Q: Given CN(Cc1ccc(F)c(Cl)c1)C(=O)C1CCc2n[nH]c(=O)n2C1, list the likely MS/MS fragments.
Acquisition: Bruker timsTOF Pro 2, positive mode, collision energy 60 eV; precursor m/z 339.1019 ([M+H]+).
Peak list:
strong (>30%): 143.006
medium (5-30%): 107.029 108.037
weak (<5%): 116.990 138.066
